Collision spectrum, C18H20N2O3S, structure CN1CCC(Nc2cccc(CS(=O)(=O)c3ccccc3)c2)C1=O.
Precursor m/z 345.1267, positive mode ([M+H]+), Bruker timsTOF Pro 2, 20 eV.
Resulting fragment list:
small peaks at m/z 144.0809,96.0444.
mid-size peaks at m/z 345.1272,274.0903,220.1216,175.1236,146.0969.
big peaks at m/z 203.1187.
